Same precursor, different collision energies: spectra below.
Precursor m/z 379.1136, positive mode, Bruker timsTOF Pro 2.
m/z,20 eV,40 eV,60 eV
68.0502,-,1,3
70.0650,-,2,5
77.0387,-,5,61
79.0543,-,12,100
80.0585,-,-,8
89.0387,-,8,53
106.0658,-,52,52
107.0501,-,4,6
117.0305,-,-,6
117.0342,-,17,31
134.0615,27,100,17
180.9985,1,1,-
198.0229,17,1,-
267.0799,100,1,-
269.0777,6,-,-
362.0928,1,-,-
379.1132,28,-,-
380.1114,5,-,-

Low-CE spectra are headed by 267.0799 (C12H15N2O3S+); high-CE spectra are headed by 79.0543 (C6H7+).
Give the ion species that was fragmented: [M+H]+. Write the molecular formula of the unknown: C18H19FN2O4S. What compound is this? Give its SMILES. Cc1cc(C(N)=O)cc(S(=O)(=O)N2CCC(Oc3ccccc3F)C2)c1.
